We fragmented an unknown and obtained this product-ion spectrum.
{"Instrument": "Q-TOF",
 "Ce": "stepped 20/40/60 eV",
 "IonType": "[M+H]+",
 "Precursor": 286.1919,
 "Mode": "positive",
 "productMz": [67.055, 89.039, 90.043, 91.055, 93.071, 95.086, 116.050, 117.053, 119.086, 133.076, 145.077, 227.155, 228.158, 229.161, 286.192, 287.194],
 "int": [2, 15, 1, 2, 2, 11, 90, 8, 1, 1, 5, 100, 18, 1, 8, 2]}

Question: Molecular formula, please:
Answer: C17H23N3O
Question: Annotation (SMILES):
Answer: O=C(N)CC(NCc1ccc(C#N)cc1)C1CCCCC1
Question: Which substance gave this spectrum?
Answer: 3-{[(4-cyanophenyl)methyl]amino}-3-cyclohexylpropanamide
